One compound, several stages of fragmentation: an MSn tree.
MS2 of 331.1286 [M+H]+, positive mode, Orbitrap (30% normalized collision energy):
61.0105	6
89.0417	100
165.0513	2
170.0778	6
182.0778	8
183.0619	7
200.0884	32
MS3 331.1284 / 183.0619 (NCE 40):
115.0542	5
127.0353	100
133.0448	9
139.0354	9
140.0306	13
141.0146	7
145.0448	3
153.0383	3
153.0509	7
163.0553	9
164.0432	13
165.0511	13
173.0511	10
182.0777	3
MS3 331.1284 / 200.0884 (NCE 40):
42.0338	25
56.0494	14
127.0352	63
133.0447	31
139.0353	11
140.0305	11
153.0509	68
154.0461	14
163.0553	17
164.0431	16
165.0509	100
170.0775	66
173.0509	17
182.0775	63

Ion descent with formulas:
C15H21F2N2O2S+, minus C5H12N2OS gives C10H9F2O+
C15H21F2N2O2S+, minus C5H9NOS gives C10H12F2NO+
{"formula": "C15H20F2N2O2S", "smiles": "CSCC(C)NC(=O)NC1CCOC1c1ccc(F)c(F)c1"}
